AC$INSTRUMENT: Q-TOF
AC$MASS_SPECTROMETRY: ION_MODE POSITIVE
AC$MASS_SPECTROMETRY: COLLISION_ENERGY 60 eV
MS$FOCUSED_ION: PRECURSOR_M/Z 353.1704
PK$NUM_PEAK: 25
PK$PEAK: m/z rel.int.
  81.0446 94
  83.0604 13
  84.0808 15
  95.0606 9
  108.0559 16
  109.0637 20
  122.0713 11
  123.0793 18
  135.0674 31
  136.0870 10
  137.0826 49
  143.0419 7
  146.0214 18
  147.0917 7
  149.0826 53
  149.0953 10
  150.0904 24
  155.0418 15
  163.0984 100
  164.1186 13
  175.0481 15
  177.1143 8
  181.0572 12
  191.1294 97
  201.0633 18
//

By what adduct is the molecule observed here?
[M+H]+
What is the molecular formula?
C16H19F3N6
Structure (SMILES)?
C1CCC(CNc2cccc(C(F)(F)F)n2)N1c1cc(NC)ncn1
